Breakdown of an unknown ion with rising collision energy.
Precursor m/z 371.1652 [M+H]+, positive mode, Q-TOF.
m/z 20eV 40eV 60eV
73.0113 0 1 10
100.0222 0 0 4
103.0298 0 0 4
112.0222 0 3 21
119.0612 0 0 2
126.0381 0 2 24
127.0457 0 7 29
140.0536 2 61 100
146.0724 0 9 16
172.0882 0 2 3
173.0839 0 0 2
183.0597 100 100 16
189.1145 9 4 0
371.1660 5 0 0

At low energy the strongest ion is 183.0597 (C8H11N2OS+), but at high energy 140.0536 (C7H10NS+) outgrows it.
1. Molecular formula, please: C18H22N6OS
2. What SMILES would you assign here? Cc1cnc(C(C)CNC(=O)N2CCN(c3ccc(C#N)cn3)CC2)s1
